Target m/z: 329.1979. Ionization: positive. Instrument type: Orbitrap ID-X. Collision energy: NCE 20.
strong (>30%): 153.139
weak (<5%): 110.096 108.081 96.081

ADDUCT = [M+H]+
FORMULA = C18H24N4O2
NAME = 2-{1-[3-(4-methoxyphenyl)-1,2,4-oxadiazol-5-yl]ethyl}-2,7-diazaspiro[4.4]nonane
SMILES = COc1ccc(-c2noc(C(C)N3CCC4(CCNC4)C3)n2)cc1
